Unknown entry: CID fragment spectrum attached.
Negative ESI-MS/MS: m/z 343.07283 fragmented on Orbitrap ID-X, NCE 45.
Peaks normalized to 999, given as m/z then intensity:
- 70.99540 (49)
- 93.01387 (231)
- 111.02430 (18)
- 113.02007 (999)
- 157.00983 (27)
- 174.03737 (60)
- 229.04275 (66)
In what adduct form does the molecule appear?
[M-H]-
MolecularFormula:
C18H14F2N2OS
Which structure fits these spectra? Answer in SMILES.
c1(C)csc(-c2ccc(CNC(=O)c3cc(F)cc(F)c3)cc2)n1
Name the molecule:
3,5-DIFLUORO-N-{[4-(4-METHYL-1,3-THIAZOL-2-YL)PHENYL]METHYL}BENZAMIDE
